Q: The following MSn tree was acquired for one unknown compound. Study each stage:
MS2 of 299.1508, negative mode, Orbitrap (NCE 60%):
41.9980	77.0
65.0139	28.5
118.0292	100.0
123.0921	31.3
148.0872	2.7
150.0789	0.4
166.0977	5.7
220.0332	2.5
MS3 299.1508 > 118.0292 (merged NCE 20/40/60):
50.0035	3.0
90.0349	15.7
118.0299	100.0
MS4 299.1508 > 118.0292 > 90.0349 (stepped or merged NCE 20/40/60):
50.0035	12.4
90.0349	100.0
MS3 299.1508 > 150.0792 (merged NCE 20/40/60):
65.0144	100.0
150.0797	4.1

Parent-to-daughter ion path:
C16H19N4O2- -(C9H15N3O)-> C7H4NO- -(CO)-> C6H4N-
C16H19N4O2- -(C8H9N2O)-> C8H10N2O-
Q: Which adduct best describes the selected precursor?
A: [M-H]-
Q: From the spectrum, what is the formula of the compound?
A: C16H20N4O2
Q: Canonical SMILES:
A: n1[nH]c(C(C)(C)C)cc1C(=O)NN=Cc1ccc(OC)cc1
